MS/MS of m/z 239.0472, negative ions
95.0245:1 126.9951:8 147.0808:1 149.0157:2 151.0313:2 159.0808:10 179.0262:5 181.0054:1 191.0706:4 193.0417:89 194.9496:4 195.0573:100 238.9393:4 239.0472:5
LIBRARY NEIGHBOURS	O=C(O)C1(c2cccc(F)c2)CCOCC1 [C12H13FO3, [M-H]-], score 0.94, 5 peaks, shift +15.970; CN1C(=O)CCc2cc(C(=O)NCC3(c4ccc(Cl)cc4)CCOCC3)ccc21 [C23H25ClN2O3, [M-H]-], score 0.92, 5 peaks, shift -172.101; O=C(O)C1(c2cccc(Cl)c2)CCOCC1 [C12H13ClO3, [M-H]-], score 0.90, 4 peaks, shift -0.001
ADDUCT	[M-H]-
NEUTRAL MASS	240.0553
CANDIDATE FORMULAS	C10H9FN2O4 (-0.7 ppm), C10H15ClF2S (-2.6 ppm), C12H13ClO3 (-3.5 ppm); 9 CHNOPSFCl formulas within 5 ppm
FORMULA	C12H13ClO3
FRAGMENTS	195.0573 C11H12ClO-; 193.0417 C11H10ClO-; 191.0706 C11H11O3-; 179.0262 C10H8ClO-; 159.0808 C11H11O-
RDBE	6
SMILES	O=C(O)C1(c2ccc(Cl)cc2)CCOCC1
INSTRUMENT	Orbitrap ID-X
COLLISION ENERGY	NCE 15/20/60 merged
